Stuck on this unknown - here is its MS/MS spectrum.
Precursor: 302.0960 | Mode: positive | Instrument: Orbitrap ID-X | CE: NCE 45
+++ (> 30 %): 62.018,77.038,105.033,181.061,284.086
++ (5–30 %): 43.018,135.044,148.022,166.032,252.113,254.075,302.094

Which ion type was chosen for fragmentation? [M+H]+
So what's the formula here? C15H15N3O2S
Inferred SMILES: CSc1ccccc1NC(=O)c1cc2c(nn1)CCOC2
Name: N-[2-(methylsulfanyl)phenyl]-5H,7H,8H-pyrano[4,3-c]pyridazine-3-carboxamide
